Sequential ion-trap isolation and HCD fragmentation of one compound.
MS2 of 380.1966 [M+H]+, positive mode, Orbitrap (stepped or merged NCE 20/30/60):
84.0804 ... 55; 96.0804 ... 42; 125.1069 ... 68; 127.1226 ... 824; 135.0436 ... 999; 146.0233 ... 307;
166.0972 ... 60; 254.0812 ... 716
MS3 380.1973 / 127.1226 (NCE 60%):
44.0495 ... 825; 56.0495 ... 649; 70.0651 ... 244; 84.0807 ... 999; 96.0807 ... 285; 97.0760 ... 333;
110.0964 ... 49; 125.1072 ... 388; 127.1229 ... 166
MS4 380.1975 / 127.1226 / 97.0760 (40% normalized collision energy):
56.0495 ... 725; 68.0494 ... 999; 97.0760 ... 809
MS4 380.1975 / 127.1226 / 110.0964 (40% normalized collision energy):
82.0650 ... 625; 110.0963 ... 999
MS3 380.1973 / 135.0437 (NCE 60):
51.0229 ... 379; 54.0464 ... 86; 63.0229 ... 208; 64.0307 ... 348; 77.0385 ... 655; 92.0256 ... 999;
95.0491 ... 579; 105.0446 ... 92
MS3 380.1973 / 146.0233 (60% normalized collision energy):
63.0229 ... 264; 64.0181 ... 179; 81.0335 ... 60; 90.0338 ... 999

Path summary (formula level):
C22H26N3O3+, minus C15H11NO3 gives C7H15N2+, minus C2H6 gives C5H9N2+
C22H26N3O3+, minus C15H11NO3 gives C7H15N2+, minus H3N gives C7H12N+
C22H26N3O3+, minus C14H19N3O gives C8H7O2+
C22H26N3O3+, minus C14H22N2O gives C8H4NO2+
{"formula": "C22H25N3O3", "smiles": "O(C)c1ccc(C(=O)Nc2ccccc2C(=O)N2CCN3CCCC3C2)cc1"}
